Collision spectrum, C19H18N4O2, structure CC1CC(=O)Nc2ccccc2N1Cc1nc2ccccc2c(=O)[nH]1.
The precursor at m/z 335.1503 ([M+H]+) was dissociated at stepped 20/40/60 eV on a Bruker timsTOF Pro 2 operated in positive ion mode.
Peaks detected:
Major (> 30 %): 147.0923 [C9H11N2+]	317.1397 [C19H17N4O+]
Moderate (5–30 %): 119.0608 [C7H7N2+]	132.0616	147.0557 [C8H7N2O+]	171.0923 [C11H11N2+]	189.1028 [C11H13N2O+]	335.1502 [C19H19N4O2+]
